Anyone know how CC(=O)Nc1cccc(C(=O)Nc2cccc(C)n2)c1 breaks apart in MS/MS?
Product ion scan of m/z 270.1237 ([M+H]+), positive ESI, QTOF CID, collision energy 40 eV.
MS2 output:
- s (30-100%): 92.050 [C6H6N+] 134.061 [C8H8NO+] 162.056 [C9H8NO2+]
- m (5-30%): 93.034 106.066 [C7H8N+] 110.061 143.061
- w (0-5%): 79.055 [C6H7+] 102.034 [C7H4N+] 210.103 [C13H12N3+]
Ion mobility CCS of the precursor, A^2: 163.5
